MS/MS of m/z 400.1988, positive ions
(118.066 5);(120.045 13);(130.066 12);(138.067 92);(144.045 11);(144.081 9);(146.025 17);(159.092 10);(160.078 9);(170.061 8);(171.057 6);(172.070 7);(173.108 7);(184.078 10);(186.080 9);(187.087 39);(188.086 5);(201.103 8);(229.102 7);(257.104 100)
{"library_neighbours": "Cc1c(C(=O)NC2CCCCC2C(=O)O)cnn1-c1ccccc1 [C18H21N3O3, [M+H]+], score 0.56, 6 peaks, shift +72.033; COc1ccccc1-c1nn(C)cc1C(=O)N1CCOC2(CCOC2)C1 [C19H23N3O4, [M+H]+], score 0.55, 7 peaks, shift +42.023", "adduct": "[M+H]+", "neutral_mass": "399.1907", "candidate_formulas": "C15H28F3N5O2S (-0.1 ppm), C23H24F3N3 (-1.8 ppm), C20H25N5O4 (+2.2 ppm); 80 CHNOPSFCl formulas within 10 ppm", "formula": "C20H25N5O4", "precursor_ion": "C20H26N5O4+", "smiles": "COC(=O)C1CCCCN1C(=O)c1cccc(NC(=O)CCc2cn(C)nn2)c1", "instrument": "Bruker timsTOF Pro 2", "collision_energy": "40 eV", "ccs": "198.2"}
